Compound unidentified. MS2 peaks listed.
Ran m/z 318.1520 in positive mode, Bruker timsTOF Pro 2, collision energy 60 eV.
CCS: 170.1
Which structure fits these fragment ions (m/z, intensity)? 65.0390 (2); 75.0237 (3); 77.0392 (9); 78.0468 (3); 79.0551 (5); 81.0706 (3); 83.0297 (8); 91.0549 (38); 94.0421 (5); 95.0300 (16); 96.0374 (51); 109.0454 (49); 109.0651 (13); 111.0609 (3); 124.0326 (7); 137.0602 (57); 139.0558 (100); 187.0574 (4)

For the [M+H]+ case the neutral comes to 318.1520 - 1.0073 = 317.1447 Da.
36 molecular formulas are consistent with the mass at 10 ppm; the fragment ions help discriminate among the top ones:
C15H21F2NO4 +2.7 ppm, 100%
C11H20FN7OS +4.1 ppm, 100%
C15H24FNO3S -4.3 ppm, 99%
C13H18F3N5O -5.1 ppm, 99%
C18H20FNO3 +6.3 ppm, 100%
Fragment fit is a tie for C15H21F2NO4 and C18H20FNO3. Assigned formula C15H21F2NO4 (+2.7 ppm, RDBE 5).
How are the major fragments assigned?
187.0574 C9H9F2O2+, loss of C6H13NO2
139.0558 C8H8FO+, loss of C7H14FNO3
137.0602 C8H9O2+, loss of C7H13F2NO2
109.0651 C7H9O+, loss of C8H13F2NO3
109.0454 C7H6F+, loss of C8H16FNO4
Matched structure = [(2S,5R)-5-[({[2-(difluoromethoxy)-4-methoxyphenyl]methyl}amino)methyl]oxolan-2-yl]methanol, C15H21F2NO4, COc1ccc(CNCC2CCC(CO)O2)c(OC(F)F)c1
